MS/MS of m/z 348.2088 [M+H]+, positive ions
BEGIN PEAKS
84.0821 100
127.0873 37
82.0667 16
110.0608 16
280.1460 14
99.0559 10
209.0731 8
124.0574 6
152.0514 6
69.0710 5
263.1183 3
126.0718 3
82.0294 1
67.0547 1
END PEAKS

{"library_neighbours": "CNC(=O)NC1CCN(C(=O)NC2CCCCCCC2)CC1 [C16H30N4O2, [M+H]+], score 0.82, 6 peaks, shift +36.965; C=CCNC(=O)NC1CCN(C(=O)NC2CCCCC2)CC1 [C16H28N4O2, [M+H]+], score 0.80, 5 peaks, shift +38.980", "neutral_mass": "347.2009", "candidate_formulas": "C12H26FN9S (-0.2 ppm), C16H27F2N3O3 (-1.5 ppm), C19H26FN3O2 (+1.8 ppm), C15H22FN9 (+9.5 ppm); 29 CHNOPSFCl formulas within 10 ppm", "formula": "C19H26FN3O2", "neutral_losses": "C5H8 (isoprene (C5H8)) to 280.1460", "groups": "amide, tertiary amine, benzene ring, piperidine, aryl fluoride, prenyl", "smiles": "CC(C)=CCN1CCC(NC(=O)C(=O)Nc2ccc(C)c(F)c2)CC1", "instrument": "Bruker timsTOF Pro 2", "collision_energy": "40 eV", "ccs": "193.9"}
